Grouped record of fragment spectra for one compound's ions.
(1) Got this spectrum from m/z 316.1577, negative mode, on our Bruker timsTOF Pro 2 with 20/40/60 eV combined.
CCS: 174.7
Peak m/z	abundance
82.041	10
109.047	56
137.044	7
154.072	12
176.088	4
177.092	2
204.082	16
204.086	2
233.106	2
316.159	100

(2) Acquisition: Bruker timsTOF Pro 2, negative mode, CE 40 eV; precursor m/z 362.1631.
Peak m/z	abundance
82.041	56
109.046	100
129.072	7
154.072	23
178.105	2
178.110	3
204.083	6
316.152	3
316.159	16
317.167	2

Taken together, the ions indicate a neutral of 317.1650 from 316.1577 as [M-H]-, 317.1649 from 362.1631 as [M+HCOO]-.
1. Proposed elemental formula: C16H20FN5O
2. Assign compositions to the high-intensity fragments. from the [M-H]- precursor, 176.088 C11H11FN-; 154.072 C5H8N5O-; 109.047 C7H6F-; 82.041 C3H4N3-
3. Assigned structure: CC1CCc2c(F)cccc2C1NC(=O)NCc1ncnn1C
4. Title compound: 1-(5-fluoro-2-methyl-1,2,3,4-tetrahydronaphthalen-1-yl)-3-[(1-methyl-1H-1,2,4-triazol-5-yl)methyl]urea
